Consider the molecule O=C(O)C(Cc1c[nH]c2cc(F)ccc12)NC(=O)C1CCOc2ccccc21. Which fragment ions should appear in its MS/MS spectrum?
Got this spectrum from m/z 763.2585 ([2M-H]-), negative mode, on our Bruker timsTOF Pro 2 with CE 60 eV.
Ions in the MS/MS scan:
133.069 : 2%, 134.041 : 4%, 177.083 : 8%, 177.089 : 4%, 221.073 : 100%, 222.072 : 3%, 234.077 : 6%, 381.125 : 23%
CCS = 255.2
